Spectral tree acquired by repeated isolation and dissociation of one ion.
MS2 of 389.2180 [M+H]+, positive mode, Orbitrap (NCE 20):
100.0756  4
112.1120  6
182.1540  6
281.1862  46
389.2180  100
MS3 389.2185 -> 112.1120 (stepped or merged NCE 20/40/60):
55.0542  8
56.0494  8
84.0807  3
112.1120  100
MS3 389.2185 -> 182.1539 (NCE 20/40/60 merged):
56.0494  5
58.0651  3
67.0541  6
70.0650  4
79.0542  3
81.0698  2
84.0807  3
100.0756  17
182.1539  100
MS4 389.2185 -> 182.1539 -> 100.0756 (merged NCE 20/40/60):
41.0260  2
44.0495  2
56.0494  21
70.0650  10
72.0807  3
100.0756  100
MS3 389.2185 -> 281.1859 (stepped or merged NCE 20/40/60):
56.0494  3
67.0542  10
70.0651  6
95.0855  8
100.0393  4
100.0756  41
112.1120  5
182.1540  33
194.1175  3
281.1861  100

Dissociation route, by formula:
C20H29N4O4+ -(C13H15N3O4)-> C7H14N+
C20H29N4O4+ -(C9H9N3O3)-> C11H20NO+ -(C6H10)-> C5H10NO+
formula: C20H28N4O4
smiles: O=C(CCc1nc(-c2ccco2)no1)N1CCC(CCN2CCOCC2)CC1
